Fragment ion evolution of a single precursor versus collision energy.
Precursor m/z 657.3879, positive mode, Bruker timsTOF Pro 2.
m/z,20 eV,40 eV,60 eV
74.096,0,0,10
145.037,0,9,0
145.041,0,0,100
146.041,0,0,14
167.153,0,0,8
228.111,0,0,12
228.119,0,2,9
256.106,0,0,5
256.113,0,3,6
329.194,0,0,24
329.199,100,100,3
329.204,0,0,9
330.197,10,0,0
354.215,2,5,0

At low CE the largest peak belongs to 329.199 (C18H25N4O2+); by high CE, 145.041 (C8H5N2O+) is largest.
{"adduct": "[2M+H]+", "fragments": "329.199 C18H25N4O2+; 145.041 C8H5N2O+; 74.096 C4H12N+", "formula": "C18H24N4O2", "name": "1-(1H-indazole-4-carbonyl)-N-methyl-N-(propan-2-yl)piperidine-4-carboxamide", "smiles": "O=C(c1cccc2[nH]ncc12)N1CCC(C(=O)N(C)C(C)C)CC1"}
